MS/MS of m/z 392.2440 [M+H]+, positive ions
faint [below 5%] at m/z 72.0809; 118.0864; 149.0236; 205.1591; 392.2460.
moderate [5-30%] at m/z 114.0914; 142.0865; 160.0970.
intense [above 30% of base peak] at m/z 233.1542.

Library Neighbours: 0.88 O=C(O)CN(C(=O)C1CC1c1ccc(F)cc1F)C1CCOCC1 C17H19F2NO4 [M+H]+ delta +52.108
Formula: C22H33NO5
Fragments: 233.1542 C15H21O2+; 160.0970 C7H14NO3+; 114.0914 C6H12NO+
Rdbe: 7
Class: Organoheterocyclic compounds / Naphthofurans
Np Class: Terpenoids / Sesquiterpenoids
Smiles: CC(=O)NC(C(=O)OC1CCC(C)(C)C2CCC3=C(COC3=O)C12C)C(C)C
Name: Purpuride
Instrument: Orbitrap ID-X
Collision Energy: 20% (normalized)
